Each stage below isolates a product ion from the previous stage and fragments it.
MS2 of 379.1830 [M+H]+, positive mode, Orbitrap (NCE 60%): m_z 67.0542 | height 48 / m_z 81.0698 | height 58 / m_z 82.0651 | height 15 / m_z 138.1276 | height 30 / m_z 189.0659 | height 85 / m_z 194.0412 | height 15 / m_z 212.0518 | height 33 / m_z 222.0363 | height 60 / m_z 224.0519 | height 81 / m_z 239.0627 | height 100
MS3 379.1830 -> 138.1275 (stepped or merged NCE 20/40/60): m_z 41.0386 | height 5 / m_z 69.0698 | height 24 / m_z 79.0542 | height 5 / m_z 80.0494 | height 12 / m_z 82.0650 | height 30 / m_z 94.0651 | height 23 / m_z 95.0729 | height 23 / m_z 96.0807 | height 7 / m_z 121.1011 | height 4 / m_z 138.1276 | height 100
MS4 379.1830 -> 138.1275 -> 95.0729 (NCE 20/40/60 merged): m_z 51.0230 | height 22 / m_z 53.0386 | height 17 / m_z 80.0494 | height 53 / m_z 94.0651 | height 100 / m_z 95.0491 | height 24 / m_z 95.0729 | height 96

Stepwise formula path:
C20H25F2N2O3+ -(C11H9F2NO3)-> C9H16N+ -(C3H7)-> C6H9N+
FORMULA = C20H24F2N2O3
CLASS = Organoheterocyclic compounds > Quinolines and derivatives > Quinoline carboxamides
NAME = HPGDS inhibitor 2
SMILES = CC(C)(O)C1CCC(NC(=O)c2cnc3cc(OC(F)F)ccc3c2)CC1
